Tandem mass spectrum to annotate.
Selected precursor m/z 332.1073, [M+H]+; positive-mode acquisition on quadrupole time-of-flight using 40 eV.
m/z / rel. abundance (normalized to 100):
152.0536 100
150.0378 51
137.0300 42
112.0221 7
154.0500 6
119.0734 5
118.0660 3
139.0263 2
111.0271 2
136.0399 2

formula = C16H17N3O3S
smiles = Cc1csc(C(NC(=O)c2ccc(C(=O)O)c(C)n2)C2CC2)n1
name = 6-{[cyclopropyl(4-methyl-1,3-thiazol-2-yl)methyl]carbamoyl}-2-methylpyridine-3-carboxylic acid
